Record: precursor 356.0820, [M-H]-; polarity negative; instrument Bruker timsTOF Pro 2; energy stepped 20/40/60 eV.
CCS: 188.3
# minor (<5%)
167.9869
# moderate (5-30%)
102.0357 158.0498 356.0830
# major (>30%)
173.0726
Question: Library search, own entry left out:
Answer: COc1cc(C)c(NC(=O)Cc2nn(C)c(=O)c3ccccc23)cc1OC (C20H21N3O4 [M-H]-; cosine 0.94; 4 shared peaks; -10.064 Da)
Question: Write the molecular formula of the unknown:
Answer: C18H16ClN3O3
Question: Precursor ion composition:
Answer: C18H15ClN3O3-
Question: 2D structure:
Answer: c12ccccc1c(CC(=O)Nc1ccc(OC)c(Cl)c1)nn(C)c2=O
